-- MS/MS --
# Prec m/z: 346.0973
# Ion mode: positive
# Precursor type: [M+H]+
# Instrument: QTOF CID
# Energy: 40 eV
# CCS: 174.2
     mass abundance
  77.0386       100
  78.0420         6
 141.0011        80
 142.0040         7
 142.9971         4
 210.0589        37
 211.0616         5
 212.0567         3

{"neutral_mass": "345.0896", "precursor_ion": "C15H16N5O3S+", "fragments": "210.0589 C10H12NO2S+, 141.0011 C6H5O2S+, 77.0386 C6H5+", "diagnostic_ions": "77.0386 = phenyl", "formula": "C15H15N5O3S", "rdbe": "11", "groups": "sulfonamide; benzene ring; pyrrolidine; pyrazole", "smiles": "C1(c2nc(-c3cc[nH]n3)no2)CCCN1S(=O)(=O)c1ccccc1"}
